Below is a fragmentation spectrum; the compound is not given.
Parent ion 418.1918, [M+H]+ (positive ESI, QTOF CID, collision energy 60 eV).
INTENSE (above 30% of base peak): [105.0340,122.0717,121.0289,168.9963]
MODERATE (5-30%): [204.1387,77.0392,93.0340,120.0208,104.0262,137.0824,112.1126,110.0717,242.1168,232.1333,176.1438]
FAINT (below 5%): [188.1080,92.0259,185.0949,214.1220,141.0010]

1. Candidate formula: C20H27N5O3S
2. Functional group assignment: amide, sulfonamide, benzene ring, piperidine
3. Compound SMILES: CC1CC(C)CN(S(=O)(=O)c2cccc(C(=O)NCc3nnc4n3CCC4)c2)C1
4. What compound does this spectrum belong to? 3-[(3,5-dimethylpiperidin-1-yl)sulfonyl]-N-({5H,6H,7H-pyrrolo[2,1-c][1,2,4]triazol-3-yl}methyl)benzamide
